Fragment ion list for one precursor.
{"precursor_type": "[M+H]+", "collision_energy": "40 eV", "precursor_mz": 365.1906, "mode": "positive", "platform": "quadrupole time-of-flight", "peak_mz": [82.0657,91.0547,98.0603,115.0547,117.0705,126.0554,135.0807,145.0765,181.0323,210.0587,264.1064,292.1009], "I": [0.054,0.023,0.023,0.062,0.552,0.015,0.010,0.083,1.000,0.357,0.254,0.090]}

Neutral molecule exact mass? 364.1821
What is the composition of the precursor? C19H29N2O3S+
Main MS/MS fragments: 210.0587 C10H12NO2S+, 181.0323 C9H9O2S+, 117.0705 C9H9+
State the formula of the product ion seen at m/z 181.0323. C9H9O2S+
Loss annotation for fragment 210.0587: C9H17NO
Indicative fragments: 91.0547 = benzyl/tropylium
Formula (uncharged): C19H28N2O3S
Double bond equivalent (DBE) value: 7
Structural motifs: amide; sulfonamide; benzene ring; piperidine
Give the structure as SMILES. CC(C)(C)NC(=O)C1CCN(S(=O)(=O)c2ccc3c(c2)CCC3)CC1
